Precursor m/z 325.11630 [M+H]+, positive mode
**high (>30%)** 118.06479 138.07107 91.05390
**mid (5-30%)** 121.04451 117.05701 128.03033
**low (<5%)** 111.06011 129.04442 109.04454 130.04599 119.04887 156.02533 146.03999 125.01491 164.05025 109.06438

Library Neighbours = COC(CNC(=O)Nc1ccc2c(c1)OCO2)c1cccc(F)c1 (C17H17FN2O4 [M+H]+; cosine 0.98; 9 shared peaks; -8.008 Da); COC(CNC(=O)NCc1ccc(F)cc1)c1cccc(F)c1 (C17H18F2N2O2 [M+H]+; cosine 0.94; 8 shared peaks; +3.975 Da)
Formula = C16H15F3N2O2
Precursor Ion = C16H16F3N2O2+
Fragments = 138.07107 C8H9FN+, 128.03033 C6H4F2N+, 121.04451 C8H6F+, 118.06479 C8H8N+, 117.05701 C8H7N+, 111.06011 C7H8F+, 91.05390 C7H7+
Diagnostic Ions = 109.04454 = fluorobenzyl, 91.05390 = benzyl/tropylium
Smiles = N(C(=O)NCC(OC)c1cccc(F)c1)c1c(F)cccc1F
Instrument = Orbitrap ID-X
Collision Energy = NCE 60
